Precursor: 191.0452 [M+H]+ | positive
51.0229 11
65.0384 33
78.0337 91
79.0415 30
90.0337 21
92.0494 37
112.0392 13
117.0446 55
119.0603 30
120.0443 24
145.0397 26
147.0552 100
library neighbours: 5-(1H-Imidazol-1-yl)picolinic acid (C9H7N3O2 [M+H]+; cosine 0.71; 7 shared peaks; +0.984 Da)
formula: C9H6N2O3
precursor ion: C9H7N2O3+
neutral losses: CO2 (carbon dioxide) to 147.0552
class: Organoheterocyclic compounds > Diazanaphthalenes
name: 4-HYDROXY-1,6-NAPHTHYRIDINE-3-CARBOXYLIC ACID
smiles: O=C(O)c1c[nH]c2ccncc2c1=O
instrument: Orbitrap ID-X
collision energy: 60% (normalized)
